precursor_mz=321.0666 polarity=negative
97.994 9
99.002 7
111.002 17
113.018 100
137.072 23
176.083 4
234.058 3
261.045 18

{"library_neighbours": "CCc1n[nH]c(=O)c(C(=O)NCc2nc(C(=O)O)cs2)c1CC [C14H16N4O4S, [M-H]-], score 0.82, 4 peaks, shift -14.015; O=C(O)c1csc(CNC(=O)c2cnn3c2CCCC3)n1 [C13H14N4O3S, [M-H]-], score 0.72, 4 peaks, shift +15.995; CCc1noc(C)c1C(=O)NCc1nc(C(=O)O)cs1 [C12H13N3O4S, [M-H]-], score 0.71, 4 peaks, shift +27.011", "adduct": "[M-H]-", "candidate_formulas": "C13H14N4O4S (+0.9 ppm), C11H19N2O5PS (-4.2 ppm), C13H15ClN6S (-8.9 ppm); 84 CHNOPSFCl formulas within 10 ppm", "formula": "C13H14N4O4S", "smiles": "Cc1nn(C)c(=O)c(C(=O)NCc2nc(C(=O)O)cs2)c1C", "instrument": "Bruker timsTOF Pro 2", "collision_energy": "40 eV", "ccs": "172.9"}
